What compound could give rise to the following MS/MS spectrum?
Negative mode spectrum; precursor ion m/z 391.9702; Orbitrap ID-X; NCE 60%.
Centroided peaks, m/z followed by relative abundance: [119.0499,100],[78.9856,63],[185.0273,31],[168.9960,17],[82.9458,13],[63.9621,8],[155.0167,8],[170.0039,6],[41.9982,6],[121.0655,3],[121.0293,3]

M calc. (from [M+Cl]-): 391.9702 - 34.9694 = 357.0008 Da
Accurate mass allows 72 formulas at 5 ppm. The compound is C12H14Cl2FNO4S (+0.9 ppm, 5 rings plus double bonds).
Subformula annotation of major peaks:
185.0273 C8H9O3S-, loss of C4H5Cl3FNO
168.9960 C7H5O3S-, loss of C5H9Cl3FNO
155.0167 C7H7O2S-, loss of C5H7Cl3FNO2
82.9458 CHCl2-, loss of C11H13ClFNO4S
78.9856 CH3O2S-, loss of C11H11Cl3FNO2
63.9621 O2S-, loss of C12H14Cl3FNO2
41.9982 CNO-, loss of C11H14Cl3FO3S; cyanate
Interpreted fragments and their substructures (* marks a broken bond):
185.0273 *C(O)c1ccc(S(C)(=O)=O)cc1
168.9960 *C(O)c1ccc(S(*)(=O)=O)cc1
155.0167 *c1ccc(S(C)(=O)=O)cc1
78.9856 *S(C)(=O)=O
It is Florfenicol, C12H14Cl2FNO4S; SMILES string CS(=O)(=O)c1ccc(C(O)C(CF)NC(=O)C(Cl)Cl)cc1.
Likely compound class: Benzenoids > Benzene and substituted derivatives > Benzenesulfonyl compounds
